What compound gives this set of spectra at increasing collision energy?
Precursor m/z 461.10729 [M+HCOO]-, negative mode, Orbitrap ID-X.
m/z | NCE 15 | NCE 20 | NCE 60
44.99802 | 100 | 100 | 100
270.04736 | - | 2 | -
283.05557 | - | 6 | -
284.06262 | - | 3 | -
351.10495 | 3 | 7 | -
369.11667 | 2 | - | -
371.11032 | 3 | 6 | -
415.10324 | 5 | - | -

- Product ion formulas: 44.99802 CHO2-
- Formula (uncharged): C20H15F3N4O3
- Assigned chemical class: Diazanaphthalenes / Naphthyridines
- SMILES: NC1C2CN(c3nc4c(cc3F)c(=O)c(C(=O)O)cn4-c3ccc(F)cc3F)CC12
- Compound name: Trovafloxacin
